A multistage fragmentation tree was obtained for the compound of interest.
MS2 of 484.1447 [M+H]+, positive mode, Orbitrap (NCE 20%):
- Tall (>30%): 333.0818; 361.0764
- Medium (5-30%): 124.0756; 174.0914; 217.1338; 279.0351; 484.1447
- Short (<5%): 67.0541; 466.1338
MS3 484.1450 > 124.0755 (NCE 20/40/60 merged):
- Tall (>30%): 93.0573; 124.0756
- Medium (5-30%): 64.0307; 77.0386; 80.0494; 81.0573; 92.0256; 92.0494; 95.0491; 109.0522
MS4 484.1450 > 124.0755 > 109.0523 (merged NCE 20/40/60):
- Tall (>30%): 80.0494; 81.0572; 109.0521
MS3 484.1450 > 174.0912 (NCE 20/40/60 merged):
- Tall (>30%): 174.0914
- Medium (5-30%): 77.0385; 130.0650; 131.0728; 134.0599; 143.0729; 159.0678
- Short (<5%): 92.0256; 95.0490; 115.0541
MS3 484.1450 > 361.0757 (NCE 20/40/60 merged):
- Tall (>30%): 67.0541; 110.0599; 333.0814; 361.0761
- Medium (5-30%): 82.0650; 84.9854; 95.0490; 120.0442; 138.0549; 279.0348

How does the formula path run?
C23H23FN5O4S+ -(C16H13FN4O3S)-> C7H10NO+ -(CH3)-> C6H7NO+
C23H23FN5O4S+ -(C12H11FN4O3S)-> C11H12NO+
- Top-ranked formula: C23H22FN5O4S
- Record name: 1-{5-[(4-FLUOROPHENYL)CARBAMOYL]-1,3,4-THIADIAZOLE-2-CARBONYL}-N-(4-METHOXYPHENYL)PIPERIDINE-4-CARBOXAMIDE
- SMILES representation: c1(C(=O)N2CCC(C(=O)Nc3ccc(OC)cc3)CC2)nnc(C(=O)Nc2ccc(F)cc2)s1
